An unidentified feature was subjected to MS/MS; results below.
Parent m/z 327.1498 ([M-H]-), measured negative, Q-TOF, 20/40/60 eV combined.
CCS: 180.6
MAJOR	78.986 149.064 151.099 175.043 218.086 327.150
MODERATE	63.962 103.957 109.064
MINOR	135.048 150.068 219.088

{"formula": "C14H24N4O3S", "smiles": "CCc1nnc2n1CCN(C(=O)CS(=O)(=O)CCC(C)C)C2"}
